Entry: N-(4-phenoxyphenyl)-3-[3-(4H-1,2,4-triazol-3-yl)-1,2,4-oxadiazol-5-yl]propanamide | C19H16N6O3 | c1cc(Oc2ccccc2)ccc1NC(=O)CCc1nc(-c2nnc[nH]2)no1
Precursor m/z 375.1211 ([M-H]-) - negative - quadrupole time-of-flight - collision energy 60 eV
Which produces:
big peaks, > 30 %: 108.032 [C3H2N5-]
mid-size peaks, 5–30 %: 66.010 [C2N3-], 80.026
small peaks, ≤ 5 %: 109.030
CCS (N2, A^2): 196.4
